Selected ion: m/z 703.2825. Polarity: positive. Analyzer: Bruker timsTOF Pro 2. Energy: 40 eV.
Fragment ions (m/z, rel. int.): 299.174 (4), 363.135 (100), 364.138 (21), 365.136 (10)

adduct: [2M+Na]+
formula: C16H24N2O4S
